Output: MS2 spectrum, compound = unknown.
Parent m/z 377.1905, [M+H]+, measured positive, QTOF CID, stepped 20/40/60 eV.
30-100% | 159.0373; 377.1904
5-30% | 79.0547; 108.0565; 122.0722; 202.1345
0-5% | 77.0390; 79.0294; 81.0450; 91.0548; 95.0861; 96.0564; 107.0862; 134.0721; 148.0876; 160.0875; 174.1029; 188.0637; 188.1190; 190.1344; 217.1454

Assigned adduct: [M+H]+. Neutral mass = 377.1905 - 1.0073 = 376.1832 Da.
Elemental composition C18H22F2N6O (+2.4 ppm, RDBE 10), picked from 75 formulas within 10 ppm.
Fragment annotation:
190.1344 C11H16N3+, loss of C7H7F2N3O
159.0373 C6H5F2N2O+, loss of C12H18N4
79.0547 C6H7+, loss of C12H16F2N6O
Annotation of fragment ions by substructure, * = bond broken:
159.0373 *C(=O)c1cc(C(F)F)n(C)n1
What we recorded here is 2-[5-(difluoromethyl)-1-methyl-1H-pyrazole-3-carbonyl]-7-(pyrimidin-2-yl)-2,7-diazaspiro[4.5]decane, with formula C18H22F2N6O and SMILES Cn1nc(C(=O)N2CCC3(CCCN(c4ncccn4)C3)C2)cc1C(F)F.
